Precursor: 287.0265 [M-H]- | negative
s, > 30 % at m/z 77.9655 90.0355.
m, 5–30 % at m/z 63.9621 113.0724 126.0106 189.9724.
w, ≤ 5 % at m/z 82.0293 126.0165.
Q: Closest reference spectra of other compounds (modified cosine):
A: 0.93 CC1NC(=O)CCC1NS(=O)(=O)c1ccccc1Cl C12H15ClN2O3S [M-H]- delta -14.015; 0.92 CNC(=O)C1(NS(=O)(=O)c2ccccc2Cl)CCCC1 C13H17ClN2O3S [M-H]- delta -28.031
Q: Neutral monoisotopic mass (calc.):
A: 288.0335
Q: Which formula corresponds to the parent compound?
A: C11H13ClN2O3S
Q: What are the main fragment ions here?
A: 113.0724 C5H9N2O-; 77.9655 NO2S-; 63.9621 O2S-
Q: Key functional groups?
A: lactam; sulfonamide; benzene ring; aryl chloride
Q: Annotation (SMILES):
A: O=C1CCC(CNS(=O)(=O)c2ccccc2Cl)N1
Q: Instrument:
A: Bruker timsTOF Pro 2
Q: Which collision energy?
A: 60 eV
Q: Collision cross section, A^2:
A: 161.4
